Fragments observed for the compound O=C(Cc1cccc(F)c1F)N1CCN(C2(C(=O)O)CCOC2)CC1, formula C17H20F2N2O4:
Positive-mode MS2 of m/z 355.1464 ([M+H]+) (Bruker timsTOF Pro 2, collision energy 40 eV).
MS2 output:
309.142 (227) | 281.107 (24) | 266.101 (20) | 224.089 (230) | 201.124 (217) | 198.074 (59) | 158.082 (106) | 155.119 (1000) | 154.110 (54) | 137.107 (24) | 127.087 (81) | 127.036 (681) | 112.076 (69) | 111.091 (47) | 110.060 (50) | 99.092 (31) | 87.092 (108) | 85.077 (37) | 84.069 (136)
CCS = 176.3
